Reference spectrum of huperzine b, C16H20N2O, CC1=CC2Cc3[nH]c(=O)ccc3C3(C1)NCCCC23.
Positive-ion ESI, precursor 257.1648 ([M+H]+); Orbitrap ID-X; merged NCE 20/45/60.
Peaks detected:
257.165: 100%
240.138: 23%
214.123: 6%
212.107: 8%
199.099: 3%
198.091: 14%
197.084: 4%
186.091: 2%
184.076: 8%
183.068: 3%
180.081: 3%
172.076: 4%
160.076: 6%
158.060: 6%
148.076: 5%
146.060: 8%
134.060: 4%
107.085: 3%
93.070: 3%
79.054: 2%
